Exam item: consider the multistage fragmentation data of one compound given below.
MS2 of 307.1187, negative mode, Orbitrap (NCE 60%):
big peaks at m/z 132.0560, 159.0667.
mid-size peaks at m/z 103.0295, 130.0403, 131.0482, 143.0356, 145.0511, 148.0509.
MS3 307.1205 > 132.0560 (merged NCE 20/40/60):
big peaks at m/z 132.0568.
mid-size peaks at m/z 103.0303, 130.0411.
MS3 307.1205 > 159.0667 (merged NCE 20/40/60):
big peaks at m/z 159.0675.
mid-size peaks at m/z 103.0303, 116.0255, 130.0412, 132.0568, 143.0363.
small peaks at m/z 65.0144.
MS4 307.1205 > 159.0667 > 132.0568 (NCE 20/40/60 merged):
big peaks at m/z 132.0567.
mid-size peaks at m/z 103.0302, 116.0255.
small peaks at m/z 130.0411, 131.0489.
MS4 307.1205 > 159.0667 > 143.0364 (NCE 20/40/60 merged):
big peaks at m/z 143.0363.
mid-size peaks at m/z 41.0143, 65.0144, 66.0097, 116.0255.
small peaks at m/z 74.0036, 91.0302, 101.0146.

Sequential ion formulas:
C17H15N4O2- -(C10H9NO2)-> C7H6N3-
C17H15N4O2- -(C9H8O2)-> C8H7N4- -(CHN)-> C7H6N3-
C17H15N4O2- -(C9H8O2)-> C8H7N4- -(CH4)-> C7H3N4-
Q: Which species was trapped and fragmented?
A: [M-H]-
Q: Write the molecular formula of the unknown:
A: C17H16N4O2
Q: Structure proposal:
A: c1(C(O)CNc2ncnc3ncccc23)ccc2c(c1)CCO2
